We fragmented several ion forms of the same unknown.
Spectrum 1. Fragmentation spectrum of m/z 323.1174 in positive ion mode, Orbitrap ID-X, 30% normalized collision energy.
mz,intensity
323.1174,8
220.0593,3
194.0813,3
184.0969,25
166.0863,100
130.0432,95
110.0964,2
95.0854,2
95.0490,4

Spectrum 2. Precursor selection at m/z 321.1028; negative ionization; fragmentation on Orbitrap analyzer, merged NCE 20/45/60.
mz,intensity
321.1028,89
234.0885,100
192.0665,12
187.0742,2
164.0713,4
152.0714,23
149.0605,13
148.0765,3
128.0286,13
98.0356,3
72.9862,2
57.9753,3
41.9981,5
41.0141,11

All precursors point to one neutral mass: 322.1101 from 323.1174 as [M+H]+, 322.1101 from 321.1028 as [M-H]-.
Question: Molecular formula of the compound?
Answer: C14H18N4O3S
Question: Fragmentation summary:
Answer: from the [M+H]+ precursor, 194.0813 C10H12NO3+; 166.0863 C9H12NO2+; 130.0432 C4H8N3S+; 95.0490 C6H7O+
Question: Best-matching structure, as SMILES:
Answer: CCc1nnc(NC(=O)CN2C(=O)C3CCCCC3C2=O)s1
